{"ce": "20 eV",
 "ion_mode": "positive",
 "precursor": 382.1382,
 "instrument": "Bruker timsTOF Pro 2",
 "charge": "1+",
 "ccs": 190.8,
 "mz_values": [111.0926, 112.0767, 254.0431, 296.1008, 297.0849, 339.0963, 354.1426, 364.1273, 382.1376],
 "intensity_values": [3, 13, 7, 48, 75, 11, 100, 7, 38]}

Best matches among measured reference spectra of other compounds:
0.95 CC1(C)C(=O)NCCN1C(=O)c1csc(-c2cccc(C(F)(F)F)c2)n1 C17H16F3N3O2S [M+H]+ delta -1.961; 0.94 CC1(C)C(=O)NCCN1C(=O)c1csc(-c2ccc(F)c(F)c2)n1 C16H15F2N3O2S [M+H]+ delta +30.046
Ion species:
[M+H]+
Neutral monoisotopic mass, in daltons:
381.1300
Formula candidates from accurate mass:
C13H24N3O8P (+2.2 ppm), C18H18F3N3O3 (+2.4 ppm), C21H23N3S2 (-6.3 ppm); 114 CHNOPSFCl formulas within 10 ppm
From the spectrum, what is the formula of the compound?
C18H18F3N3O3
Identify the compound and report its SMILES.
Cc1oc(-c2cccc(C(F)(F)F)c2)nc1C(=O)N1CCNC(=O)C1(C)C
